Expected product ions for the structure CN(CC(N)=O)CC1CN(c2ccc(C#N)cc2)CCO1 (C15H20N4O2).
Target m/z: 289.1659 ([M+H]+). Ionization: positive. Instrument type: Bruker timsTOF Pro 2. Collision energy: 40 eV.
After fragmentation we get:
(129.0456, 32); (131.0617, 100); (142.0537, 11); (145.0774, 43); (157.0769, 26); (159.0928, 49)
(171.0930, 15); (175.0880, 15)
